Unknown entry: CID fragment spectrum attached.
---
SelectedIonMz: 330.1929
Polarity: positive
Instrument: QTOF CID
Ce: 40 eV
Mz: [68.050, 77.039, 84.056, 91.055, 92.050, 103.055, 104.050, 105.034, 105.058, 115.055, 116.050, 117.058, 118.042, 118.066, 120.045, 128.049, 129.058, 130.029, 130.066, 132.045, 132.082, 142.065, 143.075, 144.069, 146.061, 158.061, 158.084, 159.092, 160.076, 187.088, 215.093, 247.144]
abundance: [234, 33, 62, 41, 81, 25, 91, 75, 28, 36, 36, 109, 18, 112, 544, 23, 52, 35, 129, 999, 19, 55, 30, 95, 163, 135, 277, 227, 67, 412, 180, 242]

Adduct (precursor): [M+H]+
Determine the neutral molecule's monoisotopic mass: 329.1852
Which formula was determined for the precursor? C17H24N5O2+
Major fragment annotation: 187.088 C11H11N2O+, 132.045 C8H6NO+, 120.045 C7H6NO+
Fragment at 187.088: C11H11N2O+
Lost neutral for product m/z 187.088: C6H13N3O
Write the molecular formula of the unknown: C17H23N5O2
Rings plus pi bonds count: 9
Contained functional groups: amide, aniline nitrogen, benzene ring, morpholine
Identify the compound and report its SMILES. CC1CN(C(=O)c2ccc(NCc3cnnn3C)cc2)CC(C)O1
